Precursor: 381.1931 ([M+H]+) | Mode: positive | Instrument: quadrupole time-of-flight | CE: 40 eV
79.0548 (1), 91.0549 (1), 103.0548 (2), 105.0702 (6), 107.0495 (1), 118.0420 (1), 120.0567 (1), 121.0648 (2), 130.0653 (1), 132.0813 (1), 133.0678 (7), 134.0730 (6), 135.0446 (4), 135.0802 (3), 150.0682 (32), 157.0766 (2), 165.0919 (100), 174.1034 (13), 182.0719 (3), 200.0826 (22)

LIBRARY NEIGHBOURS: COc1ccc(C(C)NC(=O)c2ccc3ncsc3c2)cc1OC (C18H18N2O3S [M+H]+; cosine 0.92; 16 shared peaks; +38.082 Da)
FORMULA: C21H24N4O3
SMILES: COc1ccc(CCNC(=O)Nc2nn(C)cc2-c2ccccc2)cc1OC
